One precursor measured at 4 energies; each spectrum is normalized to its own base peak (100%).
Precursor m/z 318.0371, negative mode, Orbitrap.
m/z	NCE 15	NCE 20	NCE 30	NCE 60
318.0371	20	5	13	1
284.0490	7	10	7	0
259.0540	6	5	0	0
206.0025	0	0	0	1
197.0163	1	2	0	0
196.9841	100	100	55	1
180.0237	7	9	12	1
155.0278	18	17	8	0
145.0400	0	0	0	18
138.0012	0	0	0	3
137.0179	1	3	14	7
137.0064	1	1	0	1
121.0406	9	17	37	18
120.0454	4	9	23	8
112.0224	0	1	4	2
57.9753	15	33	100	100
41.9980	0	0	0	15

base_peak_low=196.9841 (C7H5N2OS2-); base_peak_high=57.9753 (CNS-)
Ionized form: [M-H]-
What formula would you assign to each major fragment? 196.9841 C7H5N2OS2-, 155.0278 C6H7N2OS-, 137.0179 C6H5N2S-, 120.0454 C7H6NO-, 57.9753 CNS-, 41.9980 CNO-
What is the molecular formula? C14H13N3O2S2
Structure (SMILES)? Cc1cc(C(N)=O)c(NC(=S)NC(=O)c2ccccc2)s1
